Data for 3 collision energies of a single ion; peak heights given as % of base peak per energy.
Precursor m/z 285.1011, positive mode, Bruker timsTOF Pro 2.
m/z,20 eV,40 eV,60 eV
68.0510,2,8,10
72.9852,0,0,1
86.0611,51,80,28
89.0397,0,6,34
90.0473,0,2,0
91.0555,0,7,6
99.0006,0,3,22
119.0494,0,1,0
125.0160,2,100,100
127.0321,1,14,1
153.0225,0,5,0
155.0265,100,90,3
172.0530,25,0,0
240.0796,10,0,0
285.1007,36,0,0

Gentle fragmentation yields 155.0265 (C8H8ClO+) as the main ion, while stronger fragmentation makes 125.0160 (C7H6Cl+) the main ion.
By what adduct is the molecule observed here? [M+H]+
Determine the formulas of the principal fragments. 172.0530 C8H11ClNO+; 155.0265 C8H8ClO+; 127.0321 C7H8Cl+; 125.0160 C7H6Cl+; 99.0006 C5H4Cl+; 89.0397 C7H5+; 86.0611 C4H8NO+
Formula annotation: C13H17ClN2O3
Give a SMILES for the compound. COc1ccc(Cl)cc1CNC(=O)C1CC(O)CN1
